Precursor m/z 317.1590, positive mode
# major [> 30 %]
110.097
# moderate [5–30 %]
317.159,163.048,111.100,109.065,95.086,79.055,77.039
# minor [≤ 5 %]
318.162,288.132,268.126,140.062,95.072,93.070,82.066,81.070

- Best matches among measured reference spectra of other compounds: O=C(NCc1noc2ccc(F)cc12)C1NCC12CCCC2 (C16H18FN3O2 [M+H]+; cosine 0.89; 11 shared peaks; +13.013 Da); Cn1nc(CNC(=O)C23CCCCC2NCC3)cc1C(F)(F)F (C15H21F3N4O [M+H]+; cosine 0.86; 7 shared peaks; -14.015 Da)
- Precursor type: [M+H]+
- what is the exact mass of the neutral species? 316.1511
- What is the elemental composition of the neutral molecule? C14H19F3N4O
- Write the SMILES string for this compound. Cn1ncc(C(F)(F)F)c1CNC(=O)C1NCC12CCCC2
- Instrument: Bruker timsTOF Pro 2
- CE: 20/40/60 eV combined
- CCS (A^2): 171.5
